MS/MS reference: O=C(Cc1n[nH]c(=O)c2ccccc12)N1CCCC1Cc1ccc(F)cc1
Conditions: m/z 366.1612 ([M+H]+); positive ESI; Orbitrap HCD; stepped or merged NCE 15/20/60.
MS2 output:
103.0541 0.65; 109.0447 0.66; 131.0491 0.13; 135.0604 0.17; 159.0552 1.00; 180.1183 0.39; 187.0503 0.17; 366.1608 0.90.
